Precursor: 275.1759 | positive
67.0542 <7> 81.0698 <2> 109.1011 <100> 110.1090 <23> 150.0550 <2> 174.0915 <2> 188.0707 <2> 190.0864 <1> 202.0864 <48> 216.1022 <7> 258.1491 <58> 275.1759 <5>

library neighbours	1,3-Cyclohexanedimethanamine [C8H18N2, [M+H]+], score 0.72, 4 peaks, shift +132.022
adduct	[M+H]+
candidate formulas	C16H22N2O2 (+1.8 ppm), C13H23FN2O3 (-2.4 ppm), C14H27O3P (-4.2 ppm); 6 CHNOPSFCl formulas within 5 ppm
formula	C16H22N2O2
precursor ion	C16H23N2O2+
rdbe	7
smiles	COc1cc(OC2C(C)(C)C(N)C2(C)C)ccc1C#N
instrument	Orbitrap ID-X
collision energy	NCE 15
